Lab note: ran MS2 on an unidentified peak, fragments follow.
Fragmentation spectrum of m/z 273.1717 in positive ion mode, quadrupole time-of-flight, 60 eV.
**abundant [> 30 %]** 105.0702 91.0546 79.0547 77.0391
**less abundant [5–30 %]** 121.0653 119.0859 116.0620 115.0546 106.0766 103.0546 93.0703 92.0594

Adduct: [M+H]+
Suggest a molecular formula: C15H20N4O
Give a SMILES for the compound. Cc1cc(CO)cc(C)c1CNc1nnc(C)c(C)n1
